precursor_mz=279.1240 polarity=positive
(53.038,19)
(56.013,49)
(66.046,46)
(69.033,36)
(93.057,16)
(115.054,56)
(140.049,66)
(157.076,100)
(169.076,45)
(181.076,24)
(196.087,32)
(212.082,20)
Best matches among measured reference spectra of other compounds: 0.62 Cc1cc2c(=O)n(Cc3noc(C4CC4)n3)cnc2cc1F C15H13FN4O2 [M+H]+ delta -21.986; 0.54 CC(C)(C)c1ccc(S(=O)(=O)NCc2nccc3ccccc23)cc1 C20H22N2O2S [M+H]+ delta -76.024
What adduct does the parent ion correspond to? [M+H-H2O]+
Candidate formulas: C16H16N4O2 (-0.1 ppm), C16H24OS2 (+1.5 ppm), C9H16N10S (-2.4 ppm), C11H17ClN8 (+2.8 ppm); 15 CHNOPSFCl formulas within 5 ppm
MolecularFormula: C16H16N4O2
Report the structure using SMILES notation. OC(c1ccccc1)c1cnn(Cc2noc(C3CC3)n2)c1
Instrument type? Orbitrap ID-X
Which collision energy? NCE 60%
